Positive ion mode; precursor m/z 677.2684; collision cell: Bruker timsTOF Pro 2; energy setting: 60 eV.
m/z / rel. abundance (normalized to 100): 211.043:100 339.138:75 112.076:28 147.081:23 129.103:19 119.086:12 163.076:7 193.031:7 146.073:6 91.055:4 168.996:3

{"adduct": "[2M+H]+", "neutral_mass": "338.1300", "precursor_ion": "C32H45N4O8S2+", "fragments": "211.043 C10H11O3S+, 147.081 C10H11O+, 112.076 C6H10NO+", "diagnostic_ions": "91.055 = benzyl/tropylium", "formula": "C16H22N2O4S", "rdbe": "7", "groups": "lactam; sulfonamide; benzene ring", "smiles": "CN1CC(NS(=O)(=O)c2cccc3c2OC(C)(C)C3)CCC1=O"}
